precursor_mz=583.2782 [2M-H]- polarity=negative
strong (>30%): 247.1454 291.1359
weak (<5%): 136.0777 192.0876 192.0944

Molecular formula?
C15H20N2O4
Give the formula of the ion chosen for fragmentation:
C30H39N4O8-
Formula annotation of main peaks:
291.1359 C15H19N2O4-; 247.1454 C14H19N2O2-; 136.0777 C8H10NO-
Connectivity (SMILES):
CC(C)c1cc(C(=O)N2CC(C)C(C(=O)O)C2)cc(O)n1
Instrument:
Bruker timsTOF Pro 2
Which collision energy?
40 eV
Collision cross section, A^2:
236.8
